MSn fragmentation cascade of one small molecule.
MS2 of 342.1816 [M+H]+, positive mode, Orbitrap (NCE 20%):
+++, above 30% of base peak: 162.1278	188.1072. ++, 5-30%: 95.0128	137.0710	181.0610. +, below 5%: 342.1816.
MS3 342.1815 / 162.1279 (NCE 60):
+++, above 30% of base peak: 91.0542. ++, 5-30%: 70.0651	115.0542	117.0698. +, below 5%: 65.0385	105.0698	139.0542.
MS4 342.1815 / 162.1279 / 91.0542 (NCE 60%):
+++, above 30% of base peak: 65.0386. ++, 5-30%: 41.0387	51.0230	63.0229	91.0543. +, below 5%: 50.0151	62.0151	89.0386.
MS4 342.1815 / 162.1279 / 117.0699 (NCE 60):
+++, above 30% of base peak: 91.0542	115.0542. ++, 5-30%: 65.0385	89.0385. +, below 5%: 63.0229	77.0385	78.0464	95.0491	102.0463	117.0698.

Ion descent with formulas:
C19H24N3O3+, minus C8H8N2O3 gives C11H16N+, minus C4H9N gives C7H7+
C19H24N3O3+, minus C8H8N2O3 gives C11H16N+, minus C2H7N gives C9H9+
1. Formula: C19H23N3O3
2. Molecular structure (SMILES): O=C(NCCNC(=O)N1CCCC1Cc1ccccc1)c1ccco1
